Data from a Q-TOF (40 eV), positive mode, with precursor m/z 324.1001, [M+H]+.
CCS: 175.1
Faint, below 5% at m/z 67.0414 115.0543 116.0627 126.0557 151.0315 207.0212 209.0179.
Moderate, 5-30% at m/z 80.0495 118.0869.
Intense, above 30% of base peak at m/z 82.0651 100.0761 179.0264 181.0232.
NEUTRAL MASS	323.0924
FRAGMENTS	179.0264 C10H8ClO+; 118.0869 C5H12NO2+; 100.0761 C5H10NO+; 82.0651 C5H8N+; 80.0495 C5H6N+
FORMULA	C16H18ClNO4
GROUPS	amide, alcohol, benzene ring, piperidine, furan, aryl chloride
SMILES	Cc1c(Cl)ccc2c(CC(=O)N3CC(O)CC(O)C3)coc12
